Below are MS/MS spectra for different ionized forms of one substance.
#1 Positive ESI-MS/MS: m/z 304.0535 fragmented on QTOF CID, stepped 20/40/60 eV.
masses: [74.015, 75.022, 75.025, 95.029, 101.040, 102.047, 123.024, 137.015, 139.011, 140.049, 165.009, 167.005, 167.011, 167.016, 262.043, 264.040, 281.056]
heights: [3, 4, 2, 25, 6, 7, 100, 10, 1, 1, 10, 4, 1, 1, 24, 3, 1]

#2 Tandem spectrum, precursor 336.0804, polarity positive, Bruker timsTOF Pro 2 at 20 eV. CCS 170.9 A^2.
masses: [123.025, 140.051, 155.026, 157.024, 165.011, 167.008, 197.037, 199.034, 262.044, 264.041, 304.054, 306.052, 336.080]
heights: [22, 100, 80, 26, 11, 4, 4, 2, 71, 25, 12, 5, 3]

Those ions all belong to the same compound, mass 335.0724 from 304.0535 as [M+H-CH3OH]+, 335.0731 from 336.0804 as [M+H]+.
Formula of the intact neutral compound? C17H15ClFNO3. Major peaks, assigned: from the [M+H-CH3OH]+ precursor, 262.043 C14H10ClFNO+; 165.009 C9H6ClO+; 137.015 C8H6Cl+; 123.024 C7H4FO+; 95.029 C6H4F+. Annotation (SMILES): COC(=O)CC(NC(=O)c1ccccc1F)c1ccccc1Cl. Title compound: methyl 3-(2-chlorophenyl)-3-[(2-fluorophenyl)formamido]propanoate.
